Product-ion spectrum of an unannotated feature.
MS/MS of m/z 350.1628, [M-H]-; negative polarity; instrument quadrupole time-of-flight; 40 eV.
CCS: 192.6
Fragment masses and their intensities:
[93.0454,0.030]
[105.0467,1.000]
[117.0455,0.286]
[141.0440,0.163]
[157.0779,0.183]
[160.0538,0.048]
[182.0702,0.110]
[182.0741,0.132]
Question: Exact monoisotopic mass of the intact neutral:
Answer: 351.1695
Question: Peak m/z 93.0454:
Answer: C5H5N2-
Question: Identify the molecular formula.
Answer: C19H21N5O2
Question: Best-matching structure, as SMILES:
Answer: COC1CC(c2ncc[nH]2)N(C(=O)c2ccc(-n3ccc(C)n3)cc2)C1
